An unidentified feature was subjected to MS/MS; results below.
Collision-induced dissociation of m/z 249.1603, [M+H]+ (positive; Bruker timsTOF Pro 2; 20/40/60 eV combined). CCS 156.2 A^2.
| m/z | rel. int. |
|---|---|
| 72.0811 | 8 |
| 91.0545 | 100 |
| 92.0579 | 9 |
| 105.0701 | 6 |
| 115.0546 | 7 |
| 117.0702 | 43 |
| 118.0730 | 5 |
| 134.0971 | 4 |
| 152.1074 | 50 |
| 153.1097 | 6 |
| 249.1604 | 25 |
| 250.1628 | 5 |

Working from [M+H]+: M = 249.1603 - 1.0073 = 248.1530 Da.
With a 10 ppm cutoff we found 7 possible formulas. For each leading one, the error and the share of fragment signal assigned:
C7H20N8S -0.6 ppm, 3%
C14H20N2O2 +2.2 ppm, 94%
C11H21FN2O3 -2.4 ppm, 7%
C9H21ClN6 +5.6 ppm, 3%
C7H17FN8O +8.4 ppm, 49%
Scoring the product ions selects C14H20N2O2 (mass error +2.2 ppm, RDBE 6).
Here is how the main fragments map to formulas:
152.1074 C9H14NO+, loss of C5H7NO
117.0702 C9H9+, loss of C5H12N2O2
115.0546 C9H7+, loss of C5H14N2O2
91.0545 C7H7+, loss of C7H14N2O2; benzyl/tropylium
72.0811 C4H10N+, loss of C10H11NO2
Identified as 1-[(2S)-1-hydroxy-3-phenylpropan-2-yl]-3-(2-methylprop-2-en-1-yl)urea (C14H20N2O2); SMILES: C=C(C)CNC(=O)NC(CO)Cc1ccccc1
